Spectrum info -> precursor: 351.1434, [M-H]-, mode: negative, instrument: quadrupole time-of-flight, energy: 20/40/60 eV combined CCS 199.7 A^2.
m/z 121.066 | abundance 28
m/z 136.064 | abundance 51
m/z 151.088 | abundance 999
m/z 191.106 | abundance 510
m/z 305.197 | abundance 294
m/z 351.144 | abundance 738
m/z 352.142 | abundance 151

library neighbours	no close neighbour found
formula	C17H19F3N4O
rdbe	9
smiles	n1cccc(Cn2nc(C(C)(C)C)c(CCC#N)c2O)c1C(F)(F)F
